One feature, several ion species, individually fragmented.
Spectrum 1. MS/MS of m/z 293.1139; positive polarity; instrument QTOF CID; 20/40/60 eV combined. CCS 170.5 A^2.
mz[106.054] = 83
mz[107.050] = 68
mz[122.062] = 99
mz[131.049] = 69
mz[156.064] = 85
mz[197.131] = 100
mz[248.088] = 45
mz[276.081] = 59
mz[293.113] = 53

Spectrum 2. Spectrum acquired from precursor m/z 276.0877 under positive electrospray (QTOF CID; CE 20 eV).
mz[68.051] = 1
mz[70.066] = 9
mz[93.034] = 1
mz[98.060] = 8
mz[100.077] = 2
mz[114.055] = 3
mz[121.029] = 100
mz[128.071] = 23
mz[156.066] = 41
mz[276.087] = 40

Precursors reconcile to 292.1066 from 293.1139 as [M+H]+, 292.1070 from 276.0877 as [M+H-NH3]+.
Molecular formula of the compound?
C14H16N2O5
Top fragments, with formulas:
from the [M+H]+ precursor, 122.062 C7H8NO+, 107.050 C7H7O+
Structure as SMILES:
NC(=O)c1ccc(OCC(=O)N2CCCC2C(=O)O)cc1
